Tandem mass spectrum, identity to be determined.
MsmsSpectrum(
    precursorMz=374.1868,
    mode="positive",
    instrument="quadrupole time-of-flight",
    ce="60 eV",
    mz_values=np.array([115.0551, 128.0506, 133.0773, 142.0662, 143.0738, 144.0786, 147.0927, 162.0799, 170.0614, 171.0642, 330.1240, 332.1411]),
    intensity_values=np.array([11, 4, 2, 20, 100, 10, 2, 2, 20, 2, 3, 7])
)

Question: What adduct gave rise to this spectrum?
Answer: [M+H]+
Question: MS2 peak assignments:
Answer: 332.1411 C20H18N3O2+, 170.0614 C11H8NO+, 143.0738 C10H9N+, 142.0662 C10H8N+, 115.0551 C9H7+
Question: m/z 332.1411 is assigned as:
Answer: C20H18N3O2+
Question: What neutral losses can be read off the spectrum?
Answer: C3H6 (propene) to 332.1411
Question: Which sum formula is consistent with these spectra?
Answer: C23H23N3O2
Question: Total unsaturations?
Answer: 14
Question: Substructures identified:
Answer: amide, lactam, benzene ring, pyridine
Question: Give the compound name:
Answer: 2-methyl-N-(2-oxo-1-propyl-1,2,3,4-tetrahydroquinolin-6-yl)quinoline-6-carboxamide
Question: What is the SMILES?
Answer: CCCN1C(=O)CCc2cc(NC(=O)c3ccc4nc(C)ccc4c3)ccc21
